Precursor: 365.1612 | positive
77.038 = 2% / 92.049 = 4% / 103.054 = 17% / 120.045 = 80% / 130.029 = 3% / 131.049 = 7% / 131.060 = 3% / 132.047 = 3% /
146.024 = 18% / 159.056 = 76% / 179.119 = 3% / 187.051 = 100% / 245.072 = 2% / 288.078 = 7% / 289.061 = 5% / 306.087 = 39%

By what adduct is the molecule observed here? [M+H]+
Molecular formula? C20H20N4O3
Proposed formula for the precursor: C20H21N4O3+
Main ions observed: 306.087 C17H12N3O3+; 289.061 C17H9N2O3+; 288.078 C17H10N3O2+; 187.051 C10H7N2O2+; 159.056 C9H7N2O+; 146.024 C8H4NO2+; 131.049 C9H7O+; 120.045 C7H6NO+
Structural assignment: CCCNC(=O)c1ccccc1NC(=O)Cc1n[nH]c(=O)c2ccccc12
MS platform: Bruker timsTOF Pro 2
Which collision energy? 40 eV
Collision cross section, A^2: 193.2
